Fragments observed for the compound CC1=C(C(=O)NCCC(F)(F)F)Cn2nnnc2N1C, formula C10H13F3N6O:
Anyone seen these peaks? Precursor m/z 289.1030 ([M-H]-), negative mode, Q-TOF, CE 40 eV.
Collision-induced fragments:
No.	MZ	Relative intensity	ion
1	106.043	21
2	122.071	35
3	135.031	37
4	135.058	18
5	137.033	15
6	147.053	19
7	150.071	18
8	150.078	100	C6H8N5-
